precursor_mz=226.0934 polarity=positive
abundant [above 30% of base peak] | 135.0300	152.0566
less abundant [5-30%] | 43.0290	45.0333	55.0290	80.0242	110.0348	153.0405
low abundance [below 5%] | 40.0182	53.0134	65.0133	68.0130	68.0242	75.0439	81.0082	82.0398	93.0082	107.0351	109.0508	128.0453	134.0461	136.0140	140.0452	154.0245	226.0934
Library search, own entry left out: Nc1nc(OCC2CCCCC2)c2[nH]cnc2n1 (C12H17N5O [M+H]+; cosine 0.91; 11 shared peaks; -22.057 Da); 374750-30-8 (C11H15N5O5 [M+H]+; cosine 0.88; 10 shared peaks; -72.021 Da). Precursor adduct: [M+H]+. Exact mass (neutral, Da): 225.0862. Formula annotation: C8H11N5O3. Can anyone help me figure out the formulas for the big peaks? 152.0566 C5H6N5O+, 135.0300 C5H3N4O+, 107.0351 C4H3N4+, 45.0333 C2H5O+. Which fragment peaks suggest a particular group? 152.0566 = protonated guanine. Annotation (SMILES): c12[nH]c(N)nc(=O)c1ncn2COCCO. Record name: acyclovir. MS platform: Orbitrap ID-X, MSn scans merged into one pseudo-MS2. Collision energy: merged NCE 15/20/40/60.
